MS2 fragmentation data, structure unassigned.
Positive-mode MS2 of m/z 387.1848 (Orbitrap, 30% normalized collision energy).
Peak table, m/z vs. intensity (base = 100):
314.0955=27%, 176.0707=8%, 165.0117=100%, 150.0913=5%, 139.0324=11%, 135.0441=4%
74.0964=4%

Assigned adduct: [M+H]+. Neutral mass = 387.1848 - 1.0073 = 386.1775 Da.
formula_candidates=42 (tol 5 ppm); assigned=C20H26N4O2S; error=-0.3 ppm; rdbe=10
Assigned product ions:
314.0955 C16H16N3O2S+, loss of diethylamine (C4H11N)
176.0707 C10H10NO2+, loss of C10H17N3S
165.0117 C7H5N2OS+, loss of C13H22N2O
150.0913 C9H12NO+, loss of C11H15N3OS
139.0324 C6H7N2S+, loss of C14H20N2O2
74.0964 C4H12N+, loss of C16H15N3O2S
The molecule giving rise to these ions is CCN(CC)C(CNC(=O)c1sc2nccn2c1C)c1cccc(OC)c1 (C20H26N4O2S).
